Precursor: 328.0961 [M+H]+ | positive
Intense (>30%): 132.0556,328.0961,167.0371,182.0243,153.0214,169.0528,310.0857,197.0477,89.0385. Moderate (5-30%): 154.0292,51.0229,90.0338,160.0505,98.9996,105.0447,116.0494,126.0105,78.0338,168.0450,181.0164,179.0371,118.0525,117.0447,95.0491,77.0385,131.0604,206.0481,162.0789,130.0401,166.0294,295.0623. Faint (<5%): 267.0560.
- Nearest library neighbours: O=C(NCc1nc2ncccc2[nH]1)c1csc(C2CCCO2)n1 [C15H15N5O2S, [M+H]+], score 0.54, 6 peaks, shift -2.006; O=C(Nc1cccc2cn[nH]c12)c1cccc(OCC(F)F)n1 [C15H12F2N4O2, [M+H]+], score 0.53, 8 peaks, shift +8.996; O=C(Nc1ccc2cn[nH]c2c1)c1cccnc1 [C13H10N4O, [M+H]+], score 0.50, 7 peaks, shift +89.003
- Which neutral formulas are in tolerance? C16H14ClN5O (+0.4 ppm), C10H19Cl2F4N3 (-1.2 ppm), C11H19FNO7P (+1.5 ppm), C12H15FN5O3P (-2.5 ppm), C14H13N7OS (-4.3 ppm); 31 CHNOPSFCl formulas within 5 ppm
- Formula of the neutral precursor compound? C16H14ClN5O
- Formula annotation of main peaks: 310.0857 C16H13ClN5+; 197.0477 C9H10ClN2O+; 182.0243 C8H7ClN2O+; 169.0528 C8H10ClN2+; 167.0371 C8H8ClN2+; 153.0214 C7H6ClN2+; 132.0556 C7H6N3+; 90.0338 C6H4N+
- Which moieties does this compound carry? amide; aniline nitrogen; benzene ring; aryl chloride
- What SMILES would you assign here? c1cccc2nc(C(=O)Nc3cccc(Cl)c3N(C)C)nnc12
- Instrument: Orbitrap ID-X, MSn scans merged into one pseudo-MS2
- Collision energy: stepped or merged NCE 20/30/40/60
